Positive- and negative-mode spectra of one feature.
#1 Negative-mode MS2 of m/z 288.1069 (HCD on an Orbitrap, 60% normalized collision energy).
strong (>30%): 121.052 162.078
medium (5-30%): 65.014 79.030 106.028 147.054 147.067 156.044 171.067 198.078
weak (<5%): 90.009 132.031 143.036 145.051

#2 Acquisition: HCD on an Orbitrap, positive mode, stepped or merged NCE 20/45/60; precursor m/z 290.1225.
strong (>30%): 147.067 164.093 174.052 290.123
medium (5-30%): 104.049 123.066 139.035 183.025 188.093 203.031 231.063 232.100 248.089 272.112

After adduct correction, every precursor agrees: 289.1142 from 288.1069 as [M-H]-, 289.1152 from 290.1225 as [M+H]+.
Question: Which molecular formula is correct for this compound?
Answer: C11H14F3N5O
Question: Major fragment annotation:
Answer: from the [M+H]+ precursor, 272.112 C11H13F3N5+; 232.100 C11H11FN5+; 188.093 C9H10N5+; 164.093 C7H10N5+; 147.067 C7H7N4+
Question: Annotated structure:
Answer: Cc1nc(NC(CO)CC(F)(F)F)c2cnn(C)c2n1
